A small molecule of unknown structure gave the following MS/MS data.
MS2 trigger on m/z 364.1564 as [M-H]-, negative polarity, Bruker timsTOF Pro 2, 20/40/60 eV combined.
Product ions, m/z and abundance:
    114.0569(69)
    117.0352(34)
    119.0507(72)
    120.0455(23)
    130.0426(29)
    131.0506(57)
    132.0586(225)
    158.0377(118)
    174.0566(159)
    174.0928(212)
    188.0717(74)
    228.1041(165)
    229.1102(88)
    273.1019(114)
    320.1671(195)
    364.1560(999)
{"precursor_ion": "C22H22NO4-", "fragments": "320.1671 C21H22NO2-, 228.1041 C14H14NO2-, 174.0928 C11H12NO-, 174.0566 C10H8NO2-, 132.0586 C9H8O-", "formula": "C22H23NO4", "smiles": "O=C(O)C1CCN(C(=O)C2CC2c2ccc(OCc3ccccc3)cc2)C1"}
